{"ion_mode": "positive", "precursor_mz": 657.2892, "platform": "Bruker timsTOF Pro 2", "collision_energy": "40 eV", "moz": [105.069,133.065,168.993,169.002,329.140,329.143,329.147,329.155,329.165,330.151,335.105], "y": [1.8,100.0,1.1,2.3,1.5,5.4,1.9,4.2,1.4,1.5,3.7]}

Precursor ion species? [2M+H]+. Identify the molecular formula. C16H19F3N2O2. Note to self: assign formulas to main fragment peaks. 133.065 C9H9O+. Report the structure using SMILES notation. Cc1cccc(C)c1C(=O)N(C)C1CCN(CC(F)(F)F)C1=O.
